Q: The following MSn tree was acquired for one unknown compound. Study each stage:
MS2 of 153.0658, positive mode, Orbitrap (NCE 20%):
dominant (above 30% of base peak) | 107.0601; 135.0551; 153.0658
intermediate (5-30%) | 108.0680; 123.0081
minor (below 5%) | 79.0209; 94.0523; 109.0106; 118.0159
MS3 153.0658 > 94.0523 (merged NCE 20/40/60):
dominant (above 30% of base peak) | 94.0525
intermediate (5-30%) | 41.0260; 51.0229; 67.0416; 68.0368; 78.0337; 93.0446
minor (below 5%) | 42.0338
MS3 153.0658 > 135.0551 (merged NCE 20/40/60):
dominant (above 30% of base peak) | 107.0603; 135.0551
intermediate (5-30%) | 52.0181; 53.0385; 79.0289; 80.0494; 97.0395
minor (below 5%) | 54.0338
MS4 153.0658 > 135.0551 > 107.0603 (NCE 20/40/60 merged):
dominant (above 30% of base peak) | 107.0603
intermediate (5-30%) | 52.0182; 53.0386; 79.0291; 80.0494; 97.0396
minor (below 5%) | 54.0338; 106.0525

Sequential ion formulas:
C7H9N2O2+ -(C2H3O2)-> C5H6N2+
C7H9N2O2+ -(H2O)-> C7H7N2O+ -(CO)-> C6H7N2+
adduct: [M+H]+
formula: C7H8N2O2
smiles: O=C(O)CCc1cnccn1
name: 3-(Pyrazin-2-yl)propanoic acid
